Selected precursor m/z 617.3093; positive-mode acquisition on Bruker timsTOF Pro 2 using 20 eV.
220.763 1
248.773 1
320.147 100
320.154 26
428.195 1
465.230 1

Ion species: [2M+Na]+. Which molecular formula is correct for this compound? C16H19N5O. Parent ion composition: C32H38N10NaO2+. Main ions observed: 320.147 C16H19N5NaO+.
